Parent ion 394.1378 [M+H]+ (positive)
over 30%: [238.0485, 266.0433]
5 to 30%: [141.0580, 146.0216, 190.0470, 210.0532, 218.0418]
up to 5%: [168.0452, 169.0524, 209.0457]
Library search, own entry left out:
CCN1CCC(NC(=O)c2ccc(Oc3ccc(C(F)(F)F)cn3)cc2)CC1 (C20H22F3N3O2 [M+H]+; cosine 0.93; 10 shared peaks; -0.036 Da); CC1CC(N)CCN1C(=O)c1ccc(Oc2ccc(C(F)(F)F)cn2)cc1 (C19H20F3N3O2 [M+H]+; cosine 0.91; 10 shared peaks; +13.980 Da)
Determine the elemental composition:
C19H18F3N3O3
Which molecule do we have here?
3-methyl-4-(4-{[5-(trifluoromethyl)pyridin-2-yl]oxy}benzoyl)-1,4-diazepan-2-one
What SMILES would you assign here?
CC1C(=O)NCCCN1C(=O)c1ccc(Oc2ccc(C(F)(F)F)cn2)cc1
Instrument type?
Bruker timsTOF Pro 2
Energy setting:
60 eV
Collision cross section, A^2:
183.6
